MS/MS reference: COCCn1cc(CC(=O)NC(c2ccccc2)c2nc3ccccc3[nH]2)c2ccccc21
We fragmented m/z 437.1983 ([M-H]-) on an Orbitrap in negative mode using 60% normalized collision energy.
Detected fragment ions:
{117.045 31 <C7H5N2->; 131.048 3; 206.084 36 <C14H10N2->; 222.103 100 <C14H12N3->}
